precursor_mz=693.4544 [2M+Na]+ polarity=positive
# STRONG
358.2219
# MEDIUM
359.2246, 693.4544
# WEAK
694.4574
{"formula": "C17H29N5O2", "fragments": "358.2219 C17H29N5NaO2+", "instrument": "Bruker timsTOF Pro 2", "collision_energy": "20 eV", "ccs": "257.5"}
